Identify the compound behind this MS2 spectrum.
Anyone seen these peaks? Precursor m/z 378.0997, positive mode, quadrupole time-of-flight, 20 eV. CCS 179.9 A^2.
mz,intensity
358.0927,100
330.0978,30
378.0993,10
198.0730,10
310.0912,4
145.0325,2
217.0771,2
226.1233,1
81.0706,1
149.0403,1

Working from [M+H]+: M = 378.0997 - 1.0073 = 377.0924 Da.
formula_candidates=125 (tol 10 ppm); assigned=C16H18F3NO4S; error=+4.1 ppm; rdbe=7
How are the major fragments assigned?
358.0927 C16H18F2NO4S+, loss of hydrogen fluoride (FH)
310.0912 C15H17FNO3S+, loss of CH2F2O
198.0730 C10H10F2NO+, loss of C6H9FO3S
The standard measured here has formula C16H18F3NO4S and structure CC(Oc1ccccc1C(F)(F)F)C(=O)N1CC(C2CS(=O)(=O)C2)C1.
